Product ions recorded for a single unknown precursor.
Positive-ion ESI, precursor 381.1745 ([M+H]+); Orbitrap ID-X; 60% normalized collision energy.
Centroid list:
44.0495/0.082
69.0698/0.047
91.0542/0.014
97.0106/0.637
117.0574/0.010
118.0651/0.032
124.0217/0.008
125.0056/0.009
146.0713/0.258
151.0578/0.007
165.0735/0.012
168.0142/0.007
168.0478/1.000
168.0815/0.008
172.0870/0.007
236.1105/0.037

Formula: C21H24N4OS
Smiles: c1(-c2ccncc2)ccn(CCN(C(=O)Cc2cccs2)C2CCCC2)n1
